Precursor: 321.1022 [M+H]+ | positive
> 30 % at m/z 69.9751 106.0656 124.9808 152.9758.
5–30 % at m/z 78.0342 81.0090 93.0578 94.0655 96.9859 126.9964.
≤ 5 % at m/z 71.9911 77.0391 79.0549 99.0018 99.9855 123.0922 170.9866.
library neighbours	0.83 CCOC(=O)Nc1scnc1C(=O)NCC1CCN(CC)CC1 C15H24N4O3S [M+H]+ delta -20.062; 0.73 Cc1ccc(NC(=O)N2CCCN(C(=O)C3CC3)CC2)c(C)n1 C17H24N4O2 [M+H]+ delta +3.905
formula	C14H16N4O3S
fragments	152.9758 C5HN2O2S+, 126.9964 C4H3N2OS+, 124.9808 C4HN2OS+, 106.0656 C7H8N+, 96.9859 C3HN2S+
smiles	CCOC(=O)Nc1scnc1C(=O)NCCc1cccnc1
name	ethyl N-(4-{[2-(pyridin-3-yl)ethyl]carbamoyl}-1,3-thiazol-5-yl)carbamate
instrument	Bruker timsTOF Pro 2
collision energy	60 eV
ccs	169.4
